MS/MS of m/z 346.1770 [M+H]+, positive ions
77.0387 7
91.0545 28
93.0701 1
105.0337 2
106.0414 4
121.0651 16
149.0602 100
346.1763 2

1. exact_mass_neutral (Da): 345.1689
2. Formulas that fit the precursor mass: C10H25ClFN7O3 (+1.7 ppm), C18H23N3O4 (+2.5 ppm), C12H28ClN3O6 (+8.9 ppm); 48 CHNOPSFCl formulas within 10 ppm
3. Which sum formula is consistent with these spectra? C18H23N3O4
4. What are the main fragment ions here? 149.0602 C9H9O2+, 121.0651 C8H9O+, 106.0414 C5H4N3+, 91.0545 C7H7+, 77.0387 C6H5+
5. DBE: 9
6. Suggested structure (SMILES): COc1cc(C(=O)N2CCOCC2c2noc(C(C)C)n2)ccc1C
7. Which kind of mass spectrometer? Bruker timsTOF Pro 2
8. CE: 20/40/60 eV combined
9. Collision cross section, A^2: 184.5
